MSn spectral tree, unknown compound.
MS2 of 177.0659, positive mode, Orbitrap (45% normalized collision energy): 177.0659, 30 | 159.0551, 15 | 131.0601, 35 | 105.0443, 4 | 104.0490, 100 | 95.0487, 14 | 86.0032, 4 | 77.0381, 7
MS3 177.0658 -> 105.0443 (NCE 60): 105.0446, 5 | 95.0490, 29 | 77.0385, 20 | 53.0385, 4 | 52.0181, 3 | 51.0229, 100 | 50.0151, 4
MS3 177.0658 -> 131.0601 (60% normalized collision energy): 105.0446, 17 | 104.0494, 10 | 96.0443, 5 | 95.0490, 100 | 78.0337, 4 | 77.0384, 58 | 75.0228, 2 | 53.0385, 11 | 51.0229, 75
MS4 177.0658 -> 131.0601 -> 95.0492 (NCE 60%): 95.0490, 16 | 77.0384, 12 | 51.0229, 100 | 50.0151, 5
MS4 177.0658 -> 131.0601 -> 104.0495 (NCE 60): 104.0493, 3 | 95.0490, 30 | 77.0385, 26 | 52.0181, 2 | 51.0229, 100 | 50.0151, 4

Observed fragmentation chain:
C9H9N2O2+ -(CH2O2)-> C8H7N2+ -(CHN)-> C7H6N+
Adduct	[M+H]+
Formula	C9H8N2O2
Smiles	Cc1cc(C(=O)O)c2[nH]ncc2c1
